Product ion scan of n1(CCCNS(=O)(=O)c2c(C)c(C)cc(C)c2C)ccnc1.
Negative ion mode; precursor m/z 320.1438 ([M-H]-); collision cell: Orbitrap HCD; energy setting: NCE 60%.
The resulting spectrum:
m/z (Th), rel. int., ion
63.962, 364, O2S-
64.970, 447, HO2S-
67.030, 1000, C3H3N2-
78.973, 30, HNO2S-
91.981, 104, CH2NO2S-
212.076, 31, C10H14NO2S-
